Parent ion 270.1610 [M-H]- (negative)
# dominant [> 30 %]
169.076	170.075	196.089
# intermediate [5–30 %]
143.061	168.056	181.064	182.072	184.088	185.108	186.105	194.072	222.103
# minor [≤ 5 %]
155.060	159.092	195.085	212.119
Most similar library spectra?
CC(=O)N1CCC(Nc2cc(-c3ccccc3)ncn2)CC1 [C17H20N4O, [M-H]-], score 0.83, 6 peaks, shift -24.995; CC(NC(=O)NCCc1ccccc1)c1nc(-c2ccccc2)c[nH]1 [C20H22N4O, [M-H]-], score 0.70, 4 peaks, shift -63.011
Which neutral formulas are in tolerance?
C16H21N3O (-0.7 ppm), C8H23ClFN7 (-1.7 ppm), C11H21F4N3 (+4.1 ppm), C15H26ClNO (-7.4 ppm), C8H22FN5O4 (+9.9 ppm); 9 CHNOPSFCl formulas within 10 ppm
What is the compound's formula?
C16H21N3O
Molecular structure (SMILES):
CC(C)c1ccc2ncnc(NC3CC(CO)C3)c2c1
MS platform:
Bruker timsTOF Pro 2
Collision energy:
60 eV
Collision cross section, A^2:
169.8
